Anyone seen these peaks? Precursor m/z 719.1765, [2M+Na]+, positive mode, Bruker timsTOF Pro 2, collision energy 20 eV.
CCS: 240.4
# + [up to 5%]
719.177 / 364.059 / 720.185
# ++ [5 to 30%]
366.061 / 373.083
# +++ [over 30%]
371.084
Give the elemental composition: C17H17FN2O3S
